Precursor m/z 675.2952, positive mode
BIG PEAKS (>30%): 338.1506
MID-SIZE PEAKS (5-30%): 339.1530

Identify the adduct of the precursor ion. [2M+H]+. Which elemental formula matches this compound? C19H19N3O3. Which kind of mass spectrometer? Bruker timsTOF Pro 2. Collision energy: 20 eV. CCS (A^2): 242.4.
